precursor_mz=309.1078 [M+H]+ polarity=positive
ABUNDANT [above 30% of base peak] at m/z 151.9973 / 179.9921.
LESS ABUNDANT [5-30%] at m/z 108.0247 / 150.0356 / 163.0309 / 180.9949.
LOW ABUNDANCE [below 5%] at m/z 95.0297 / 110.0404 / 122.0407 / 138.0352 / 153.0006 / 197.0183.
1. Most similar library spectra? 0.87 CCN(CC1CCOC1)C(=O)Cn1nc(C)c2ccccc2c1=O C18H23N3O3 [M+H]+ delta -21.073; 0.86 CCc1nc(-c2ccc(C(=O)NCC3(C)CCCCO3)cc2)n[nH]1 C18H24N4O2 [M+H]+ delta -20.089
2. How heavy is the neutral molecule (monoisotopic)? 308.0995
3. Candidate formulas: C15H17FN2O2S (+3.4 ppm), C9H20Cl2F2N4O (+7.5 ppm), C12H13FN6O3 (-9.1 ppm); 57 CHNOPSFCl formulas within 10 ppm
4. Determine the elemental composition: C15H17FN2O2S
5. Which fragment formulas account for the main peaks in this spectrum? 197.0183 C8H6FN2OS+, 179.9921 C8H3FNOS+, 163.0309 C8H4FN2O+
6. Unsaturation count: 8
7. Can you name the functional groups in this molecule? thioether; benzene ring; pyrimidine; aryl fluoride
8. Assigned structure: CCn1c(SCC2CCOC2)nc2ccc(F)cc2c1=O
9. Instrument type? Bruker timsTOF Pro 2
10. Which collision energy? 60 eV
11. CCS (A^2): 164.4
